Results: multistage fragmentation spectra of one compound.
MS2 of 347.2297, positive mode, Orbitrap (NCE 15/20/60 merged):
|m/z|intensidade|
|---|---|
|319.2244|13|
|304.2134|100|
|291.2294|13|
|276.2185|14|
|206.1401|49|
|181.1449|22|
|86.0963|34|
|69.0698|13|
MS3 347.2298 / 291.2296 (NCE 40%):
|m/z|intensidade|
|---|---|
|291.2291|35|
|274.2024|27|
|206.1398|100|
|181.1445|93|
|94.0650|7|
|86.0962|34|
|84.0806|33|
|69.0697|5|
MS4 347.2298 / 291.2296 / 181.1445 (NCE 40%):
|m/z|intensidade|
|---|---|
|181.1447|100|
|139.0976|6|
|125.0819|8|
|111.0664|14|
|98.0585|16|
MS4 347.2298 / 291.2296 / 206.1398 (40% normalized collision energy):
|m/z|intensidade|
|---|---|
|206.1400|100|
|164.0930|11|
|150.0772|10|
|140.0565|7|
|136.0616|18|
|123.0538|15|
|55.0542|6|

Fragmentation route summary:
C16H27N8O+, minus CN2O gives C15H27N6+, minus C6H10N2 gives C9H17N4+
State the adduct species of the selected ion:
[M+H]+
Neutral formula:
C16H26N8O
SMILES:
CCC(C)C(C(=O)Nc1n[nH]c(CCC2CCCC2)n1)n1cnnn1
